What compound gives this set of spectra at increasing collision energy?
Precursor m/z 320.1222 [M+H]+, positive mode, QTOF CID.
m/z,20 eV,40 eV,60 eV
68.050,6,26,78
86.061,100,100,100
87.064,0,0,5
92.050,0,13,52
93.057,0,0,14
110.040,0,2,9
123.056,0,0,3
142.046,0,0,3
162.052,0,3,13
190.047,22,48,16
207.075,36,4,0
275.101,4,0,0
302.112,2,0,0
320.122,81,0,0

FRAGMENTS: 207.075 C8H10F3N2O+; 190.047 C8H7F3NO+; 162.052 C7H7F3N+; 92.050 C6H6N+; 86.061 C4H8NO+; 68.050 C4H6N+
FORMULA: C13H16F3N3O3
SMILES: O=C(NCc1cccnc1OCC(F)(F)F)C1CC(O)CN1
